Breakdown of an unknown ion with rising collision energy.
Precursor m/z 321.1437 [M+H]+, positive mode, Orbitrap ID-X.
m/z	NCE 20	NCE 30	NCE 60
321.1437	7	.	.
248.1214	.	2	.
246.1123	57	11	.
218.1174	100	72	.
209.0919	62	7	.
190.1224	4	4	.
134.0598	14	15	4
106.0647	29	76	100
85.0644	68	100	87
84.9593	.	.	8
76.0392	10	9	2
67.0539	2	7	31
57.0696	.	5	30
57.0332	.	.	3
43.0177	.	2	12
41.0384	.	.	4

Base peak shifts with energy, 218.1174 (C13H16NO2+) first, then 106.0647 (C7H8N+) at the top of the ramp.
1. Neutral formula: C16H20N2O5
2. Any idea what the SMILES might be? O=C(O)CNC(=O)Cc1ccc(NC(=O)C2CCCCO2)cc1
